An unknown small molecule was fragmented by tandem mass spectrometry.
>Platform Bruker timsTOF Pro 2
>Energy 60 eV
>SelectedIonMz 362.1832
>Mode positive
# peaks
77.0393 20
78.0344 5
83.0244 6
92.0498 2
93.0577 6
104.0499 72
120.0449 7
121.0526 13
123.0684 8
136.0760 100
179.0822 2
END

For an [M+H]+ ion, the uncharged species has mass 362.1832 - 1.0073 = 361.1759 Da.
Taking C17H23N5O4 from the 52 candidates at 10 ppm (+2.5 ppm error, RDBE 9).
Interpretation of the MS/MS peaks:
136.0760 C8H10NO+, loss of C9H14N4O3
123.0684 C5H7N4+, loss of C12H17NO4
121.0526 C5H5N4+, loss of C12H19NO4
104.0499 C7H6N+, loss of C10H18N4O4
77.0393 C6H5+, loss of C11H19N5O4
Annotation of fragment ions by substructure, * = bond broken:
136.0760 *CCc1ccnc(OC)c1
104.0499 *CCc1ccnc(*)c1
What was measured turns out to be COc1cc(CCNC(=O)N2CC(C)OC(c3nc(C)no3)C2)ccn1, i.e. C17H23N5O4.
Why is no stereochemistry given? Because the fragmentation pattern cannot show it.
